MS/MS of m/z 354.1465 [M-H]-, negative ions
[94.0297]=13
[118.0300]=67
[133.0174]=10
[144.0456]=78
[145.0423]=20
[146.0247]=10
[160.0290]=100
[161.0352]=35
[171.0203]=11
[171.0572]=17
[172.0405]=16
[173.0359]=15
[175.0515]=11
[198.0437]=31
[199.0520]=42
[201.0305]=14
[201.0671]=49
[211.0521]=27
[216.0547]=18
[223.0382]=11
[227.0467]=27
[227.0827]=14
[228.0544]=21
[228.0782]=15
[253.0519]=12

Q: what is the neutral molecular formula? C19H21N3O4
Proposed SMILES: O=C(Nc1ccc(OC)cc1C(=O)NC1CC1)c1coc(C2CCC2)n1
MS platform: Bruker timsTOF Pro 2
CE: 60 eV
Collision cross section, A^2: 190.8
